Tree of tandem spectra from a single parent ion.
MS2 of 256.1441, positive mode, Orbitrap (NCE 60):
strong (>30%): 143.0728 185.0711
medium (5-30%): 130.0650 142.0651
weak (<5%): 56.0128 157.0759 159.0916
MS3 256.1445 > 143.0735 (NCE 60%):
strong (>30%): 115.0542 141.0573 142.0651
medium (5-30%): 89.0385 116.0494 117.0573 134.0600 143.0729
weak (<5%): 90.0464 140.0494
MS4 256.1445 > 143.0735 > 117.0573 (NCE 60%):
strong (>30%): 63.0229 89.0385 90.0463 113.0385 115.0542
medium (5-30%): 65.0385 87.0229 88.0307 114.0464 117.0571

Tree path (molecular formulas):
C15H18N3O+ -(C5H9N2O)-> C10H9N+ -(C2H2)-> C8H7N+
{"adduct": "[M+H]+", "formula": "C15H17N3O", "smiles": "c1(CNC(=O)NCC2CC2)ccc2ncccc2c1"}
